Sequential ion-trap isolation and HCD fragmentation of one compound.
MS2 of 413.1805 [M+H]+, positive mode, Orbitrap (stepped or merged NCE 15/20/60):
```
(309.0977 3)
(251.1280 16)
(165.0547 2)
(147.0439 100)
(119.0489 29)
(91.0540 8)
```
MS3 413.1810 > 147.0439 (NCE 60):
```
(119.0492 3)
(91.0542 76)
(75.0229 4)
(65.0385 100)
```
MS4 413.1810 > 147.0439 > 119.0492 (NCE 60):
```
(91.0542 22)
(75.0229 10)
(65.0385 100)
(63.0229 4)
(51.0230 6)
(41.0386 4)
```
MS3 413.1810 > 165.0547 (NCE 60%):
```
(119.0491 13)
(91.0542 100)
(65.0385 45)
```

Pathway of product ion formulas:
C20H29O9+ -(C11H22O7)-> C9H7O2+ -(CO)-> C8H7O+
C20H29O9+ -(C11H20O6)-> C9H9O3+
1. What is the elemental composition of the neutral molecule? C20H28O9
2. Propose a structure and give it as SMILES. CC(CC(C)OC1OC(CO)C(O)C(O)C1O)OC(=O)C=Cc1ccc(O)cc1
3. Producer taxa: Vaccinium myrtillus
